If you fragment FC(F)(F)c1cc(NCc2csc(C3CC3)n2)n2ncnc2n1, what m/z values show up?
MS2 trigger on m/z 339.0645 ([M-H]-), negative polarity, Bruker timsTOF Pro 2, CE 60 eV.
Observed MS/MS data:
ms2 <- data.frame(mz = c(83.0367, 126.0024, 132.0319, 147.0046, 160.0127, 170.9837, 174.0166, 180.0120, 187.0249, 200.0192, 202.0350),
  intensity = c(11, 11, 100, 52, 17, 9, 94, 10, 13, 21, 86),
  assignment = c(NA, NA, "C5H2N5-", NA, NA, NA, NA, NA, "C6H2F3N4-", "C6HF3N5-", "C6H3F3N5-"))
CCS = 177.5
